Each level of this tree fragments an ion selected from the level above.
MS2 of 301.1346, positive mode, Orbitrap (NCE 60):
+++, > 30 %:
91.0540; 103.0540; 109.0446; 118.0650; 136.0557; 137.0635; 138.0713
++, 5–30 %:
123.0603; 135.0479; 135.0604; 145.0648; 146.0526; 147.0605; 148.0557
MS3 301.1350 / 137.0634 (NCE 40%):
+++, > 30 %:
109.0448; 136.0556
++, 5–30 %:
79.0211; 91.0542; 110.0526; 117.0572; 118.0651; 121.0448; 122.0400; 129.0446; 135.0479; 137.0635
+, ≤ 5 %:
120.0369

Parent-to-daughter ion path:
C17H18FN2O2+, minus C9H10NO2 gives C8H8FN+
1. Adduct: [M+H]+
2. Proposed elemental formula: C17H17FN2O2
3. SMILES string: O=C(Nc1ccccc1)N1CCOC(c2ccc(F)cc2)C1
